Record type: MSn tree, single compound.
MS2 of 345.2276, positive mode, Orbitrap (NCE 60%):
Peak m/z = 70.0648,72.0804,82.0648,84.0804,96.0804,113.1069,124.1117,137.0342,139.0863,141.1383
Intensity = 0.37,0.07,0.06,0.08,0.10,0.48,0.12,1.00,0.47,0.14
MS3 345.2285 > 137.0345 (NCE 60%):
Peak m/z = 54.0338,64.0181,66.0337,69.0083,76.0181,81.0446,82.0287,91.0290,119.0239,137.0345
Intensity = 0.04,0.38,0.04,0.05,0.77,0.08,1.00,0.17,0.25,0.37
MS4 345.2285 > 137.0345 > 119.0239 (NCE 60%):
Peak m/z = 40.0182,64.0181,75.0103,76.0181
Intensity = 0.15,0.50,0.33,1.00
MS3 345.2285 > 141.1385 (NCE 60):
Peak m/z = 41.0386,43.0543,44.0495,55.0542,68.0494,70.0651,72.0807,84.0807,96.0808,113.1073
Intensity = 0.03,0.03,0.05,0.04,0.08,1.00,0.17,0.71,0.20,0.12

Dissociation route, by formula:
C19H29N4O2+ -(C13H24N2)-> C6H5N2O2+ -(H2O)-> C6H3N2O+
C19H29N4O2+ -(C11H12N2O2)-> C8H17N2+
{"adduct": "[M+H]+", "formula": "C19H28N4O2", "smiles": "O=C(Nc1ccc(OC2CCCC2)nc1)N1CCC(N2CCCC2)C1"}
